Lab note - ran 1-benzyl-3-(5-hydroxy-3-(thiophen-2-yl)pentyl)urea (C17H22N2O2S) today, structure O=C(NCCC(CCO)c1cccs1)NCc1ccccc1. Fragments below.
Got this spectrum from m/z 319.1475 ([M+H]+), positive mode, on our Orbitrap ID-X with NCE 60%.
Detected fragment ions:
  151.0574/27 (C9H11S+)
  149.0418/8 (C9H9S+)
  125.0417/7 (C7H9S+)
  123.0260/23 (C7H7S+)
  117.0696/19
  111.0260/18 (C6H7S+)
  105.0695/10
  97.0103/49 (C5H5S+)
  91.0539/100 (C7H7+)
  85.0644/7 (C5H9O+)
  84.0804/9 (C5H10N+)
  67.0539/26 (C5H7+)
  58.9947/9
  57.0696/11 (C4H9+)
  43.0177/7 (C2H3O+)
